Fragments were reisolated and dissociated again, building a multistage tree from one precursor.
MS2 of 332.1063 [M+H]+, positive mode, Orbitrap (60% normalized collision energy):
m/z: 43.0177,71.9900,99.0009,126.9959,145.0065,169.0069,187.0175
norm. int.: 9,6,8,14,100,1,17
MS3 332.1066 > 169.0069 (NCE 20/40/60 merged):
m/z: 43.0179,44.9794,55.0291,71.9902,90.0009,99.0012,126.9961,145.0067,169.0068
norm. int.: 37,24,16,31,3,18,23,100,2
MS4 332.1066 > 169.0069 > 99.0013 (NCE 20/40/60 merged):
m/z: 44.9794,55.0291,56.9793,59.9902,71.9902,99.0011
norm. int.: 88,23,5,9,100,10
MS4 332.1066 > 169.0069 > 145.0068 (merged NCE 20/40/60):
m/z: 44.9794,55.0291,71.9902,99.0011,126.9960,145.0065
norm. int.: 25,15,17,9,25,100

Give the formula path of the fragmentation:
C16H18N3O3S+ -(C10H13NO)-> C6H5N2O2S+ -(C3H2O2)-> C3H3N2S+
C16H18N3O3S+ -(C10H13NO)-> C6H5N2O2S+ -(C2)-> C4H5N2O2S+
Question: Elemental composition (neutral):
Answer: C16H17N3O3S
Question: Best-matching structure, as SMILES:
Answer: COc1cccc2c1N(C(=O)c1csc(NC(C)=O)n1)CCC2
